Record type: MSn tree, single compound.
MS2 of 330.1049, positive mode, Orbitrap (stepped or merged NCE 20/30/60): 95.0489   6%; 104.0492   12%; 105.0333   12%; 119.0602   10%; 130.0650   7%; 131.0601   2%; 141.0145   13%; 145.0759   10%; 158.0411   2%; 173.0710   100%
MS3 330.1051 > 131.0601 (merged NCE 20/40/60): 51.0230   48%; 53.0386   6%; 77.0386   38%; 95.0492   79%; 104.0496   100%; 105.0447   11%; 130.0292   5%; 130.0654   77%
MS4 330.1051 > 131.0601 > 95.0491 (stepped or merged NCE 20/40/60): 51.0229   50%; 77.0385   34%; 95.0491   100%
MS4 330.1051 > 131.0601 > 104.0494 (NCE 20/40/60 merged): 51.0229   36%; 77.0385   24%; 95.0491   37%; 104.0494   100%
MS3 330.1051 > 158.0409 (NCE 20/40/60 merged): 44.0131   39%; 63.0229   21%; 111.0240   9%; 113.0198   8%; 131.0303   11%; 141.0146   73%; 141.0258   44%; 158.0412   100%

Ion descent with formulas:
C17H14F2N3O2+ -(C9H7F2NO2)-> C8H7N2+ -(CHN)-> C7H6N+
C17H14F2N3O2+ -(C10H8N2O)-> C7H6F2NO+
Adduct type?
[M+H]+
Deduce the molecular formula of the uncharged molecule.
C17H13F2N3O2
Write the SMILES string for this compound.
O=C(NCCc1nnc(-c2ccccc2)o1)c1ccc(F)c(F)c1
